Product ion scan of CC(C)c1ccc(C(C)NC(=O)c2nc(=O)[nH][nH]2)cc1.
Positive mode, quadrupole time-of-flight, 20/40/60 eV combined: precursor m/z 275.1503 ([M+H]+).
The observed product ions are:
147.1169 100 C11H15+
137.0840 8
129.0411 67 C3H5N4O2+
118.0752 3
116.0600 9
112.0146 44 C3H2N3O2+
106.0754 6
105.0708 9 C8H9+
103.0537 4 C8H7+
91.0524 3
78.0420 3
Ion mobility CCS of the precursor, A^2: 171.8
